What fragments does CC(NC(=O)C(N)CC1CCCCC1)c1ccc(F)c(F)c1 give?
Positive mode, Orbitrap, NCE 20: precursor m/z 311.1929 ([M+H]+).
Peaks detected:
126.128  1.00 = C8H16N+
141.051  0.26 = C8H7F2+
171.149  0.23 = C9H19N2O+
311.193  0.09 = C17H25F2N2O+
